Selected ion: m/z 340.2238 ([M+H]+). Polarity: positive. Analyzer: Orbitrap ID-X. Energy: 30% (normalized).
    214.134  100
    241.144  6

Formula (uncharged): C18H25N7. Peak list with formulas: 214.134 C13H16N3+. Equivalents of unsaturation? 10. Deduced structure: Cc1ccc(C)c(-n2ncc(NCc3nnnn3C(C)(C)C)c2C)c1.
